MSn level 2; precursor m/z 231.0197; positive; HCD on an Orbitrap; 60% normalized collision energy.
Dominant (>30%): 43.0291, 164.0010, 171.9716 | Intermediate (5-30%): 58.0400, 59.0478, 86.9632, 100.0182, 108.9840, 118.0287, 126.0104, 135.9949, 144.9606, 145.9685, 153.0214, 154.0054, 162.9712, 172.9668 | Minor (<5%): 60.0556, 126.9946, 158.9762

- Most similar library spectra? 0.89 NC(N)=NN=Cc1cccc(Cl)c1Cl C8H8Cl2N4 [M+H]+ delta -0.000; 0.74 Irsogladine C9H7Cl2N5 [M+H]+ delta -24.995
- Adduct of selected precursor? [M+H]+
- Neutral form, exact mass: 230.0126
- Which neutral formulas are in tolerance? C9H5F3N2S (-0.6 ppm), C8H8Cl2N4 (-0.8 ppm), C8H7ClF4O (+1.2 ppm), C6H12ClFN2S2 (+4.2 ppm), C13H7ClO2 (-4.5 ppm); 10 CHNOPSFCl formulas within 5 ppm
- What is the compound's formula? C8H8Cl2N4
- Note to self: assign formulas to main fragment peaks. 171.9716 C7H4Cl2N+, 100.0182 C7H2N+, 43.0291 CH3N2+
- Annotated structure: NC(N)=NN=Cc1c(Cl)cccc1Cl
- So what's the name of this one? guanabenz
